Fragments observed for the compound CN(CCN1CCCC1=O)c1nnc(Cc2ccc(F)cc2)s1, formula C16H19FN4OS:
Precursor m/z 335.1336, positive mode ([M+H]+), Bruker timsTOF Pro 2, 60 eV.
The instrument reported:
strong (>30%): 69.0338 84.0811 112.0764
medium (5-30%): 82.0655 109.0452
weak (<5%): 69.0704 134.0405
Collision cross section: 179.6
